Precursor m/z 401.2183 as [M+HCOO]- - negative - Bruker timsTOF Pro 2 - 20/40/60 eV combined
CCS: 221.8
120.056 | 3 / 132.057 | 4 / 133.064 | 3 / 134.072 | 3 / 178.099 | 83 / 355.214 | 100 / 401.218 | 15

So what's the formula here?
C20H28N4O2
Fragment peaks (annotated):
355.214 C20H27N4O2-, 178.099 C9H12N3O-, 134.072 C7H8N3-, 132.057 C7H6N3-
Detected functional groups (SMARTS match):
urea, pyridine, morpholine
Report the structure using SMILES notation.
C1C2CC3CC(C2)CC1(NC(=O)Nc1ccc(N2CCOCC2)nc1)C3
